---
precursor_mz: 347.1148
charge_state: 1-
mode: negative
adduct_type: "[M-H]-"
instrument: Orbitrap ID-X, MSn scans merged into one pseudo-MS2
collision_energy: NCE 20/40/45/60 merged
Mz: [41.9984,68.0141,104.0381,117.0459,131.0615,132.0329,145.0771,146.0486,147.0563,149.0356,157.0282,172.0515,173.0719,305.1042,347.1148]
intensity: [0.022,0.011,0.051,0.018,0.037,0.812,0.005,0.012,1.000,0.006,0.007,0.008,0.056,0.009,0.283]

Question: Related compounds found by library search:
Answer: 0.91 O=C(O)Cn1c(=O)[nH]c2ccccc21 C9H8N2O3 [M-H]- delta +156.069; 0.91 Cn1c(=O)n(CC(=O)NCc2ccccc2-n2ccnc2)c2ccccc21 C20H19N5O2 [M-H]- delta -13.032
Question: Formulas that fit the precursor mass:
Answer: C19H16N4O3 (-0.5 ppm), C14H19F3N4OS (-3.1 ppm), C16H22F2O4S (+4.0 ppm); 44 CHNOPSFCl formulas within 5 ppm
Question: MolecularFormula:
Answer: C19H16N4O3
Question: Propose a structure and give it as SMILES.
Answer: Cc1ccc(NC(=O)c2ccc3[nH]c(=O)n(C)c3c2)cc1-c1ncco1
